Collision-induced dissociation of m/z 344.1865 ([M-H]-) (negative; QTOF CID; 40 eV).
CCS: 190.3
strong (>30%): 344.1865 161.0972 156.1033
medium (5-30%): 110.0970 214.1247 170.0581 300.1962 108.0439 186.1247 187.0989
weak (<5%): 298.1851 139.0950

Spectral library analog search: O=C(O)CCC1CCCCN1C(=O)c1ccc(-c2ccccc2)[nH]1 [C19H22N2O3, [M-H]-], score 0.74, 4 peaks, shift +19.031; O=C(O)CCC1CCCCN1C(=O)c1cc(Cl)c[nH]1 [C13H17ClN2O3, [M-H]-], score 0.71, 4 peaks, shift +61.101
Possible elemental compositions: C10H25F2N7O4 (+0.5 ppm), C20H27NO4 (-0.7 ppm), C21H23N5 (-4.5 ppm), C13H27ClF3N5 (+8.9 ppm); 29 CHNOPSFCl formulas within 10 ppm
Molecular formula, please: C20H27NO4
PRECURSOR_FORMULA: C20H26NO4-
For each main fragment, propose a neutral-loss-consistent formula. 300.1962 C19H26NO2-, 214.1247 C14H16NO-, 161.0972 C11H13O-, 156.1033 C8H14NO2-, 110.0970 C7H12N-
What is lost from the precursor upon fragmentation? CO2 (carbon dioxide) to 300.1962
Present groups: carboxylic acid, amide, benzene ring, piperidine
Predicted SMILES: O=C(O)CCC1CCCN(C(=O)C2(c3ccccc3)CCOCC2)C1
